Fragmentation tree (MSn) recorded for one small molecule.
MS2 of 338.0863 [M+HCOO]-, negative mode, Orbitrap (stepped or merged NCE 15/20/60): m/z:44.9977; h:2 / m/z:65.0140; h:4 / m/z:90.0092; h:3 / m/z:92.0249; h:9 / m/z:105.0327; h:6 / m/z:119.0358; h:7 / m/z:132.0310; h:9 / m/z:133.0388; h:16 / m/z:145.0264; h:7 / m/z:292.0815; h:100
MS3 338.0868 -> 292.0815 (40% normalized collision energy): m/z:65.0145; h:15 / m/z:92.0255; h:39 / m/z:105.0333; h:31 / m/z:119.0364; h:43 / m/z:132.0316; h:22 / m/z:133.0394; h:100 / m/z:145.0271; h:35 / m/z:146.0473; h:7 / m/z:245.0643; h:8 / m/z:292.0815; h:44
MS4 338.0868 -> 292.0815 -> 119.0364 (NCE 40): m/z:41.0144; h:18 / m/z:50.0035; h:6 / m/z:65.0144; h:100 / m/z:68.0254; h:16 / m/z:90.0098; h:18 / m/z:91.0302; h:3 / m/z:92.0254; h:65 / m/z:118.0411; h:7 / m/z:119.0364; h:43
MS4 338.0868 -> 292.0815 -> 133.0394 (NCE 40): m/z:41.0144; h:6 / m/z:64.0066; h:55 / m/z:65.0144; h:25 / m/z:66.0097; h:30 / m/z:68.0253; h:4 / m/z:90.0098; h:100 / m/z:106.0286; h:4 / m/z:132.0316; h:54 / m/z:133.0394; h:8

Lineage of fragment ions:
C14H11F3N5O2- -(CH2O2)-> C13H9F3N5- -(C8H6F3N)-> C5H3N4-
C14H11F3N5O2- -(CH2O2)-> C13H9F3N5- -(C8H6F3)-> C5H3N5-
1. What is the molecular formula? C13H10F3N5
2. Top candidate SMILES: n1cnc2[nH]ncc2c1NCc1cccc(C(F)(F)F)c1
